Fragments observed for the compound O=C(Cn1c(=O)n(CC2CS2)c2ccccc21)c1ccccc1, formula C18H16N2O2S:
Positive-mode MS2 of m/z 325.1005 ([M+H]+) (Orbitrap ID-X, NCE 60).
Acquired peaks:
mz <- c(44.9792, 73.0103, 91.0539, 105.0332, 119.0601, 130.0648, 147.0550, 157.0760, 171.0552, 173.0709, 185.0709, 206.0840, 219.0921, 221.1075, 245.1077)
intensity <- c(38, 100, 16, 4, 3, 3, 4, 3, 6, 4, 4, 2, 3, 3, 3)
label <- c("CHS+", "C3H5S+", "C7H7+", "C7H5O+", "C7H7N2+", NA, "C8H7N2O+", "C10H9N2+", "C10H7N2O+", "C10H9N2O+", "C11H9N2O+", "C14H10N2+", "C15H11N2+", "C15H13N2+", "C17H13N2+")
